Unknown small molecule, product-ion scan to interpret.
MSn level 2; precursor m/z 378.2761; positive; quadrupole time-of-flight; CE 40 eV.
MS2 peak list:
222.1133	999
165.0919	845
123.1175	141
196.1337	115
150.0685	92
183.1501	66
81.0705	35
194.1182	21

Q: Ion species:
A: [M+H]+
Q: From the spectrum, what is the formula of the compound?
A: C21H35N3O3
Q: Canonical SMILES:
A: COc1ccc(CCN(C)C(=O)NC2CC(C)(C)NC(C)(C)C2)cc1OC
